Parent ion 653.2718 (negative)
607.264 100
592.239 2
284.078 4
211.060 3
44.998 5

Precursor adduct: [M+HCOO]-. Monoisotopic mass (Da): 608.2734. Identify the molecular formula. C33H40N2O9. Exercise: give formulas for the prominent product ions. 607.264 C33H39N2O9-; 44.998 CHO2-. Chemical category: Yohimbine alkaloids. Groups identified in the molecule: ester; methoxy; tertiary amine; benzene ring; indole; piperidine. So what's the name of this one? reserpine. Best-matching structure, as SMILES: COC(=O)C1C2CC3c4[nH]c5cc(OC)ccc5c4CCN3CC2CC(OC(=O)c2cc(OC)c(OC)c(OC)c2)C1OC. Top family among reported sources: Apocynaceae. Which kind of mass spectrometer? Orbitrap ID-X. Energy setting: NCE 20.
